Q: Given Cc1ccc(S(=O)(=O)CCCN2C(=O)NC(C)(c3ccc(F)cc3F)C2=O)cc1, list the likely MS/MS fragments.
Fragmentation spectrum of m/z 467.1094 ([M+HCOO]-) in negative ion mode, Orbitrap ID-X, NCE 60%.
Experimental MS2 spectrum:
* (41.9981 | 109) (CNO-)
* (63.9619 | 290) (O2S-)
* (91.0548 | 126) (C7H7-)
* (93.0141 | 48) (C6H2F-)
* (107.0498 | 37)
* (113.0203 | 233)
* (141.0151 | 39)
* (155.0166 | 832)
* (162.0354 | 1000)
